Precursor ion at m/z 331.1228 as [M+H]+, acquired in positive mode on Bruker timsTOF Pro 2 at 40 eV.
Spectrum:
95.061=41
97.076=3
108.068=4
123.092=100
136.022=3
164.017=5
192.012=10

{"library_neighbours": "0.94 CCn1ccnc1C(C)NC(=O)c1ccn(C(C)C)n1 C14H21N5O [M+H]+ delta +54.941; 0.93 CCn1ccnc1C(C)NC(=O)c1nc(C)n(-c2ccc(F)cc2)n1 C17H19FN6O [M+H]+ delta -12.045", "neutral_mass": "330.1150", "formula": "C16H18N4O2S", "fragments": "192.012 C9H6NO2S+; 164.017 C8H6NOS+; 123.092 C7H11N2+; 108.068 C6H8N2+; 95.061 C5H7N2+", "smiles": "N(C(=O)c1coc(-c2csc(C)n2)c1)C(C)c1nccn1CC"}
